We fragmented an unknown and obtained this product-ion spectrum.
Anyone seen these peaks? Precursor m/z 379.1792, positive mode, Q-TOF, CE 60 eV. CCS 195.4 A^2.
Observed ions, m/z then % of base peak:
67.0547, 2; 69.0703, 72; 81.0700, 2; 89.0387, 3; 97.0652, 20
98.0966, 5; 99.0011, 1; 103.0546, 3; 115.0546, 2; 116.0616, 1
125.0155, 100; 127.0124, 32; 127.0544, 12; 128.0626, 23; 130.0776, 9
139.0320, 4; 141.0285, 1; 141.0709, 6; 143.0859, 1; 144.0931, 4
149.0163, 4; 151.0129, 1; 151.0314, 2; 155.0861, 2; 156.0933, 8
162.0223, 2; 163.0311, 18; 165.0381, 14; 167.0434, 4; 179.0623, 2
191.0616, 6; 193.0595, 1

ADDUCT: [M+H]+
NEUTRAL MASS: 378.1710
FRAGMENTS: 163.0311 C10H8Cl+; 156.0933 C12H12+; 130.0776 C10H10+; 128.0626 C10H8+; 127.0544 C10H7+; 125.0155 C7H6Cl+; 97.0652 C6H9O+; 69.0703 C5H9+
DIAGNOSTIC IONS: 125.0155 = chlorobenzyl
FORMULA: C20H27ClN2O3
RDBE: 8
SMILES: O=C(CNC(=O)C1CCCC1)NCC1(c2ccc(Cl)cc2)CCOCC1
